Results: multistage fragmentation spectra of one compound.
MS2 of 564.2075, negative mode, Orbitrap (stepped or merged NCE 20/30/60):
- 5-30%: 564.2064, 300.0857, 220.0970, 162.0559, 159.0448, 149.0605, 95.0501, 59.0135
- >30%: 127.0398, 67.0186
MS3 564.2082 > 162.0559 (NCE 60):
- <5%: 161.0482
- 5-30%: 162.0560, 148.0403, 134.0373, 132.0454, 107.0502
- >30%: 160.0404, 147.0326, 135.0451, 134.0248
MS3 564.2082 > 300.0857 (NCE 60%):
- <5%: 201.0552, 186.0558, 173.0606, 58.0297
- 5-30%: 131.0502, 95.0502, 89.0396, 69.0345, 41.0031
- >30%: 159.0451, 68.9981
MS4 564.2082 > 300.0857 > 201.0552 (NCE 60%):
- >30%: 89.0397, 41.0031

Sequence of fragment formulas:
C27H34NO12- -(C18H26O10)-> C9H8NO2-
C27H34NO12- -(C14H18NO4)-> C13H16O8- -(CH7O5)-> C12H9O3-
Q: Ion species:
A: [M-H]-
Q: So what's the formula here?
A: C27H35NO12
Q: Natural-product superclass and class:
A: Alkaloids / Tyrosine alkaloids / Terpenoid tetrahydroisoquinoline alkaloids
Q: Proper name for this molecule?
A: Ipecoside
Q: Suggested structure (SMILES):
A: C=CC1C(OC2OC(CO)C(O)C(O)C2O)OC=C(C(=O)OC)C1CC1c2cc(O)c(O)cc2CCN1C(C)=O
